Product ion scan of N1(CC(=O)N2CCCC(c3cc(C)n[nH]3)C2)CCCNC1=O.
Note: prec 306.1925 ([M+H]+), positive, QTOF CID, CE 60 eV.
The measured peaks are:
{"peaks": [
  {"mz": 70.0659, "abundance": 21.1},
  {"mz": 83.0605, "abundance": 2.7},
  {"mz": 94.0654, "abundance": 2.3},
  {"mz": 95.0609, "abundance": 56.1},
  {"mz": 97.0766, "abundance": 44.5},
  {"mz": 109.0761, "abundance": 2.4},
  {"mz": 113.0715, "abundance": 100.0},
  {"mz": 121.0763, "abundance": 4.5},
  {"mz": 135.0923, "abundance": 6.1},
  {"mz": 137.1078, "abundance": 31.7},
  {"mz": 149.1077, "abundance": 17.9},
  {"mz": 164.1188, "abundance": 9.3},
  {"mz": 166.1346, "abundance": 16.7}
]}
